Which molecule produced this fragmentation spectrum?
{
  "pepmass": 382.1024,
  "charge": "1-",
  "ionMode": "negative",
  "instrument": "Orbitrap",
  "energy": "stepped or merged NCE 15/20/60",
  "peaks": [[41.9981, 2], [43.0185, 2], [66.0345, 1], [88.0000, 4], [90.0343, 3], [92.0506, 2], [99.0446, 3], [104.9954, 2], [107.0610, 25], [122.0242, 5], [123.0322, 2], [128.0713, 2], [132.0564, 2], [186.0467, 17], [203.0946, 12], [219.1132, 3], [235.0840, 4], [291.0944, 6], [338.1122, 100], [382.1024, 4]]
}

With [M-H]- as the ion type, we get M = 382.1024 + 1.0073 = 383.1097.
The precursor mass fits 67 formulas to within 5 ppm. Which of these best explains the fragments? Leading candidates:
C10H16F3N9O2S -0.8 ppm, 100%
C17H16F3N3O4 +1.0 ppm, 100%
C13H26N3O4PS2 -1.5 ppm, 97%
C11H20F2N7O2PS -2.1 ppm, 99%
C15H21N5O3S2 +2.9 ppm, 97%
Tied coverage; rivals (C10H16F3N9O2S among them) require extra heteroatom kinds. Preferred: C17H16F3N3O4, +1.0 ppm, RDBE 10.
Fragment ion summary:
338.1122 C16H15F3N3O2-, loss of carbon dioxide (CO2)
203.0946 C12H13NO2-, loss of C5H2F3N2O2
Correct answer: O=C(O)c1cnn(-c2cccc(NC(=O)C3CCCOC3)c2)c1C(F)(F)F with formula C17H16F3N3O4
